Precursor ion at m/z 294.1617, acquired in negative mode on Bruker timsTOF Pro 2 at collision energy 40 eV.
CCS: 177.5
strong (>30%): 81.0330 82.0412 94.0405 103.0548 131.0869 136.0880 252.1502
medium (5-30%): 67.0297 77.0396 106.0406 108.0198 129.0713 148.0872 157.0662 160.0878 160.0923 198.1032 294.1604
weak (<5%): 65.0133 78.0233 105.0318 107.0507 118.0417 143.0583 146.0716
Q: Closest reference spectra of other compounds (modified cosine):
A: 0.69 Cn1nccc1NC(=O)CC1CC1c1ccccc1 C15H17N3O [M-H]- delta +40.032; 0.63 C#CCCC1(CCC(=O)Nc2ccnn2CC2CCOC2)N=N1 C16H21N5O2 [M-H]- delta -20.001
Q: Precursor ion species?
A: [M-H]-
Q: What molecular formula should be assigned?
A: C18H21N3O
Q: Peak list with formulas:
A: 252.1502 C16H18N3-; 136.0880 C7H10N3-; 131.0869 C10H11-; 108.0198 C4H2N3O-; 103.0548 C8H7-; 94.0405 C4H4N3-; 82.0412 C3H4N3-; 81.0330 C5H5O-
Q: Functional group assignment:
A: amide; benzene ring; pyrazole
Q: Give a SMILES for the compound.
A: O=C(CC1CC1c1ccccc1)Nc1ccnn1CC1CC1
